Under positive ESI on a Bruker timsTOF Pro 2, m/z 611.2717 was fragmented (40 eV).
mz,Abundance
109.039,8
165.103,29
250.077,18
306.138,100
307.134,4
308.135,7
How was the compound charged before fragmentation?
[2M+H]+
What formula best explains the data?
C14H19N5OS
Parent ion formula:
C28H39N10O2S2+
SMILES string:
Cc1c(C(=O)Nc2nnc(C3CC3)s2)cnn1C(C)(C)C
